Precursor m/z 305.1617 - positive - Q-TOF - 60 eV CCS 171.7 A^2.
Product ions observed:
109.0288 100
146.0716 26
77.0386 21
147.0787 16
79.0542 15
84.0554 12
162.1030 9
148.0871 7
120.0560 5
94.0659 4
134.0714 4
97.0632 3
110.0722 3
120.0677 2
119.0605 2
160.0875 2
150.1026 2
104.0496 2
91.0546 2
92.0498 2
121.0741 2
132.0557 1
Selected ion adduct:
[M+H]+
Formula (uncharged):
C15H20N4O3
What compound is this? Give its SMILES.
Cc1ccc(C(=O)NCC2CC(c3nncn3C)CC2O)o1
